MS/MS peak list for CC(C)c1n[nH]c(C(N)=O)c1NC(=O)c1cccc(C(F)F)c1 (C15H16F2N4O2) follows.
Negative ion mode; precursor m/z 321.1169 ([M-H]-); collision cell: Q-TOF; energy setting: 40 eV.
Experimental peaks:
<mz_values>107.029 124.088 127.036 149.083 150.067 162.036 169.041 235.056 257.097 258.103 278.110 303.106</mz_values>
<intensity_values>22 23 52 16 100 38 21 16 31 26 61 43</intensity_values>
<ion>"C7H4F-" "C6H10N3-" "C7H5F2-" "C7H9N4-" "C7H8N3O-" "" "" "" "C14H12FN3O-" "C14H13FN3O-" "C14H14F2N3O-" "C15H13F2N4O-"</ion>
